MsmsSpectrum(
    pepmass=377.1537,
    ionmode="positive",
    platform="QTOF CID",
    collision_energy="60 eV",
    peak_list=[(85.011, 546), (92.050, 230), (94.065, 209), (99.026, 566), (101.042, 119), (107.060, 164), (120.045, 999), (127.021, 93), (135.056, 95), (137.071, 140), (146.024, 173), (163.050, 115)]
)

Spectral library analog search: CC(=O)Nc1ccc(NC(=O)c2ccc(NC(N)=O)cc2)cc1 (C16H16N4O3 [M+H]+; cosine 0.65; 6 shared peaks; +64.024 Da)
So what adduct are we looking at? [M+H]+
Monoisotopic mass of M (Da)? 376.1457
What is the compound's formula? C19H24N2O4S
What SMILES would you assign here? O=C(CC1(C(=O)O)CCSC1)Nc1ccc(C(=O)NC2CCCC2)cc1
